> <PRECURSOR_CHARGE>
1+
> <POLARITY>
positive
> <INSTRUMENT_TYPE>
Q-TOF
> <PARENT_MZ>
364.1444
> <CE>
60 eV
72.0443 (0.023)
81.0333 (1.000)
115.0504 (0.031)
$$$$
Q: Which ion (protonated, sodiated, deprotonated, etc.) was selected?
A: [M+H]+
Q: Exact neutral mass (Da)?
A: 363.1365
Q: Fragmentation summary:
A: 115.0504 C4H7N2O2+; 81.0333 C5H5O+
Q: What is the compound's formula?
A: C16H21N5O3S
Q: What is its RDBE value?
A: 9
Q: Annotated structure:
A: CC(Sc1nncn1Cc1ccco1)C(=O)NC(=O)NC1CCCC1
Q: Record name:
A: 1-cyclopentyl-3-[2-({4-[(furan-2-yl)methyl]-4H-1,2,4-triazol-3-yl}sulfanyl)propanoyl]urea
